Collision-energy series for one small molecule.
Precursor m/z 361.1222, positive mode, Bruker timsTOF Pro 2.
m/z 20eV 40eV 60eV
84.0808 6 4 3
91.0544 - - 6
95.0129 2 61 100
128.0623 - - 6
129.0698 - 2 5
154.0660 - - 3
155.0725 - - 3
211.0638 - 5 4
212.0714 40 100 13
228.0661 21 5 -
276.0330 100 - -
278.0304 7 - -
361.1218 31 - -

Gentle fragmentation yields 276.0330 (C13H10NO4S+) as the main ion, while stronger fragmentation makes 95.0129 (C5H3O2+) the main ion.
Question: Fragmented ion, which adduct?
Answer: [M+H]+
Question: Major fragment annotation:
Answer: 276.0330 C13H10NO4S+, 212.0714 C13H10NO2+, 95.0129 C5H3O2+
Question: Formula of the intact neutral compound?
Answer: C18H20N2O4S
Question: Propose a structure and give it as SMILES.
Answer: c1cc(S(=O)(=O)N2CCCCC2)cc2c1N(C(=O)c1ccco1)CC2
Question: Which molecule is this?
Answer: 1-(furan-2-carbonyl)-5-(piperidine-1-sulfonyl)-2,3-dihydro-1H-indole
